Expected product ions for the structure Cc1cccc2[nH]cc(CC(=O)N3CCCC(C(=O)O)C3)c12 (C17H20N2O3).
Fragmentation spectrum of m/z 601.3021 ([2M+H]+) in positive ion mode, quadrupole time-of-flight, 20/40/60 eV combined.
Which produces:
301.1553, 1.000 C17H21N2O3+
144.0811, 0.248 C10H10N+
130.0868, 0.140 C6H12NO2+
172.0755, 0.035 C11H10NO+
112.0767, 0.022 C6H10NO+
